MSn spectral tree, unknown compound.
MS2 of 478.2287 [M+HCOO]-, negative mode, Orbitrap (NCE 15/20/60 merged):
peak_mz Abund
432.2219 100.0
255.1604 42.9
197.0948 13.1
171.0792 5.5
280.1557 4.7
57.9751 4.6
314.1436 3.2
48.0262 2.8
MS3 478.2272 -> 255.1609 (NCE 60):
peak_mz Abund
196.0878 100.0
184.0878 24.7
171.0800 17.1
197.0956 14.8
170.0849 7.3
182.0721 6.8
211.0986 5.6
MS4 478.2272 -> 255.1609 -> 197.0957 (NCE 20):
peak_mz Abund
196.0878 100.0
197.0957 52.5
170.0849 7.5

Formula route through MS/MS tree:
C26H32N5O2S- -(C11H13NO2S)-> C15H19N4- -(C3H8N)-> C12H11N3-
1. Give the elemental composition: C25H31N5S
2. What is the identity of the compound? 3-[4-METHYL-2-(4-METHYLPIPERAZIN-1-YL)QUINOLIN-6-YL]-1-[2-(3-METHYLPHENYL)ETHYL]THIOUREA
3. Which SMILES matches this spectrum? Cc1cccc(CCNC(=S)Nc2ccc3nc(N4CCN(C)CC4)cc(C)c3c2)c1
